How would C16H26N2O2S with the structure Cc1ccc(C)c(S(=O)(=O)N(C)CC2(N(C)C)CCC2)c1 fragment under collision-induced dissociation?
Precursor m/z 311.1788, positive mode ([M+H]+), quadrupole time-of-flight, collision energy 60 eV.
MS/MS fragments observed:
68.050: 0.049 | 70.065: 0.120 | 71.073: 0.030 | 77.039: 0.821 | 79.054: 0.705 | 80.049: 0.047 | 81.058: 0.034 | 82.065: 0.086 | 84.081: 0.339 | 91.054: 0.075 | 96.081: 0.108 | 98.097: 0.163 | 103.055: 0.525 | 105.070: 1.000 | 112.113: 0.086
CCS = 170.2
